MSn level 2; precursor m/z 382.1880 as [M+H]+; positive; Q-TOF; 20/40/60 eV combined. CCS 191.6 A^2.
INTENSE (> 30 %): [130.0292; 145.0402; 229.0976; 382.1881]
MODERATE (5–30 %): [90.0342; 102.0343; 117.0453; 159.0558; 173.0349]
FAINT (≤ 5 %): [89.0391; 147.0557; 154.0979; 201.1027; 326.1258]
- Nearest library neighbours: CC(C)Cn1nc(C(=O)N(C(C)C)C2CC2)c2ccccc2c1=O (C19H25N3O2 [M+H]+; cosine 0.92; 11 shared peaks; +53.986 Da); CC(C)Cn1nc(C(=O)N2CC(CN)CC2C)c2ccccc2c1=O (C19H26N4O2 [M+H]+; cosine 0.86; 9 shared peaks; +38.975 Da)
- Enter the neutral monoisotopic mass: 381.1801
- Which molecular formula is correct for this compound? C20H23N5O3
- Structural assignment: Cc1noc(C2CCN(C(=O)c3nn(CC(C)C)c(=O)c4ccccc34)C2)n1
